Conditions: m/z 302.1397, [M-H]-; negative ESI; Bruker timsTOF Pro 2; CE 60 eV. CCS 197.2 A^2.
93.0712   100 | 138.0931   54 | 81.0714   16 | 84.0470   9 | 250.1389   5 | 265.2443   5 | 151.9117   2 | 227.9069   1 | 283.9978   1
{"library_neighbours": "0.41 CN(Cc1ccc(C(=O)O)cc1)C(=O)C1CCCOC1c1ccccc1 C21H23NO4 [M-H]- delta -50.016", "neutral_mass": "303.1471", "formula": "C17H21NO4", "fragments": "138.0931 C8H12NO-, 93.0712 C7H9-, 84.0470 C4H6NO-, 81.0714 C6H9-", "rdbe": "8", "smiles": "CN(Cc1ccc(C(=O)O)cc1)C(=O)C1CC12CCOCC2"}
